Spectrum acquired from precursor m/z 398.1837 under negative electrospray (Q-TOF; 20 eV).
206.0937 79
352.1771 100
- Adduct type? [M+HCOO]-
- Give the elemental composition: C19H23N5O2
- Peak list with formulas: 352.1771 C19H22N5O2-, 206.0937 C10H12N3O2-
- Detected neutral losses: CH2O2 (formic acid from the adduct) to 352.1771
- Structural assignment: Cn1cc(CNC(=O)C2CCC(=O)N(C3CC3)C2c2ccncc2)cn1
